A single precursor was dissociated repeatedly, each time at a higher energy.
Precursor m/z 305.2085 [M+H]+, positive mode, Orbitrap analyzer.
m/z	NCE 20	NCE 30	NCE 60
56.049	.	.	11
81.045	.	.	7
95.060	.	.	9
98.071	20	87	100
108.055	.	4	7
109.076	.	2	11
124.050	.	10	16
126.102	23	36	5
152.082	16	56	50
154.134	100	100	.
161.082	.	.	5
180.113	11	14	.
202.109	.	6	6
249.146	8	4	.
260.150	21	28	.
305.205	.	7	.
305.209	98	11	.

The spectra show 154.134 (C8H16N3+) as the strongest signal at low energy, with 98.071 (C4H8N3+) taking its place at high energy.
fragments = 260.150 C13H18N5O+, 180.113 C9H14N3O+, 154.134 C8H16N3+, 152.082 C7H10N3O+, 126.102 C6H12N3+, 124.050 C5H6N3O+, 109.076 C6H9N2+, 98.071 C4H8N3+
formula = C15H24N6O
smiles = CCC(C)n1nc(NC(=O)Nc2c(C)nn(C)c2C)cc1C
